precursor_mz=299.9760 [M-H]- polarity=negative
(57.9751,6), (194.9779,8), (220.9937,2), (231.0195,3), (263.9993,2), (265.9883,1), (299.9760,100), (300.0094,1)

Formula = C11H9Cl2N3OS
Smiles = Cc1n[nH]c(SCc2ccc(Cl)cc2Cl)nc1=O
Name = 3-((2,4-dichlorobenzyl)thio)-6-methyl-1,2,4-triazin-5(4H)-one
Instrument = Orbitrap ID-X
Collision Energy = 20% (normalized)
